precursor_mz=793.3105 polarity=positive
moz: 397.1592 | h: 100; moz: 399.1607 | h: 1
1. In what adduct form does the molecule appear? [2M+H]+
2. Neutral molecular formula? C19H25FN2O4S
3. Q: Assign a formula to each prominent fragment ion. 397.1592 C19H26FN2O4S+
4. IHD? 8
5. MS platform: Bruker timsTOF Pro 2
6. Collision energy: 20 eV
7. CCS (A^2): 267.0
